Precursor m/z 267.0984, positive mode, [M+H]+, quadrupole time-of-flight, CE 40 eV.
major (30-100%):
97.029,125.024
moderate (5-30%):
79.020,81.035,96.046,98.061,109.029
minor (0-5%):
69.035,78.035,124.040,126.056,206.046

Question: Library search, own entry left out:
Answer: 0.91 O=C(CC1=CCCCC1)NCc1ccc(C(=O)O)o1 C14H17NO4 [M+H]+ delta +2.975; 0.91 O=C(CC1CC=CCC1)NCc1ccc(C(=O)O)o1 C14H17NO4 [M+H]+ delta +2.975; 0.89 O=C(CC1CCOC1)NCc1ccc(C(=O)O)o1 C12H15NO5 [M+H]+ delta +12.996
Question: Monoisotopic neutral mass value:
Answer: 266.0903
Question: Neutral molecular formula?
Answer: C12H14N2O5
Question: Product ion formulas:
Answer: 125.024 C6H5O3+; 109.029 C6H5O2+; 98.061 C5H8NO+; 97.029 C5H5O2+; 96.046 C5H6NO+; 81.035 C5H5O+; 79.020 C5H3O+; 69.035 C4H5O+
Question: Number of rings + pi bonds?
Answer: 7
Question: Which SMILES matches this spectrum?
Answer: CN1CC(C(=O)NCc2ccc(C(=O)O)o2)CC1=O
